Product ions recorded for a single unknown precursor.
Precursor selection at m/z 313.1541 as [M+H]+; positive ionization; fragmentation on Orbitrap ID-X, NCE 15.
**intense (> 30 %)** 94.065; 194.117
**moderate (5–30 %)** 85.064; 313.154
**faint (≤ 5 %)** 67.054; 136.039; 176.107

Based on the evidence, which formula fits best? C18H20N2O3. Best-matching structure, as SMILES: c1(NC(=O)Nc2ccccc2)ccccc1OCC1CCCO1. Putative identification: N-phenyl-N'-[2-(tetrahydro-2-furanylmethoxy)phenyl]urea.
